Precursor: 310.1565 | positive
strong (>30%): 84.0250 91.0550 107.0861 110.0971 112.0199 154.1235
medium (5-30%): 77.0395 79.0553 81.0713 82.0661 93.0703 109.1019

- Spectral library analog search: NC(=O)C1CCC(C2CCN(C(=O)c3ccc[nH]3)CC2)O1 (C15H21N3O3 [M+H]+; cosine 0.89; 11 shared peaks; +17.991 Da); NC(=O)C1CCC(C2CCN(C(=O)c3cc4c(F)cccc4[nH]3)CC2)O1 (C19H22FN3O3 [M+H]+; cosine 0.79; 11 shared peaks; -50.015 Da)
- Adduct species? [M+H]+
- Monoisotopic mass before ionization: 309.1489
- Identify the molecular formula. C15H20FN3O3
- Peak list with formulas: 154.1235 C9H16NO+, 112.0199 C5H3FNO+, 110.0971 C7H12N+, 107.0861 C8H11+, 84.0250 C4H3FN+
- Neutral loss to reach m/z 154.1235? C6H5FN2O2
- From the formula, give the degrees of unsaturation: 7
- Which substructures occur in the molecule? amide; piperidine; aryl fluoride
- What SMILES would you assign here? O=C(N)C1CCC(C2CCN(C(=O)c3cc(F)c[nH]3)CC2)O1
- Instrument: Bruker timsTOF Pro 2
- Collision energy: 60 eV
- CCS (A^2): 165.3
